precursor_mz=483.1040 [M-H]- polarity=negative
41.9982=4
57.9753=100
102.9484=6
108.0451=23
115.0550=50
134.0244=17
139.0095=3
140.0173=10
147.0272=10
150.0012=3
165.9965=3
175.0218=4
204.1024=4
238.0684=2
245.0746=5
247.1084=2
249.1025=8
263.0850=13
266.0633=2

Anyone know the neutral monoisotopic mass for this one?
484.1127
What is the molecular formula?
C24H24N2O5S2
Which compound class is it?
Benzenoids > Benzene and substituted derivatives > Benzoic acids and derivatives
Deduced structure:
Cc1ccc(C=C2SC(=S)N(CCCCCC(=O)Nc3ccc(C(=O)O)c(O)c3)C2=O)cc1
MS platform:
Orbitrap ID-X
Which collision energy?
NCE 60%
